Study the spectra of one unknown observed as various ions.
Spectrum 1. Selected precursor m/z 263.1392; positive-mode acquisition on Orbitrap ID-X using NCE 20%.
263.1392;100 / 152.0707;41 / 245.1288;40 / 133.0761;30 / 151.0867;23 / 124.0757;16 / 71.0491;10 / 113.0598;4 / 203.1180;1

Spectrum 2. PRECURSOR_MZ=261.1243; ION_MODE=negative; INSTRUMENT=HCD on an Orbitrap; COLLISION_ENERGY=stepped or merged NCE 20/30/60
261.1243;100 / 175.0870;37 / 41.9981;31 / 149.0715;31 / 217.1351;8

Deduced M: 262.1319 from 263.1392 as [M+H]+, 262.1316 from 261.1243 as [M-H]-.
Q: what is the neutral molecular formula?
C14H18N2O3
Major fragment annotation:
from the [M-H]- precursor, 217.1351 C13H17N2O-; 175.0870 C10H11N2O-; 149.0715 C8H9N2O-; 41.9981 CNO-
SMILES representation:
Cc1cc(C)nc(C(=O)NC2CC(CC(=O)O)C2)c1
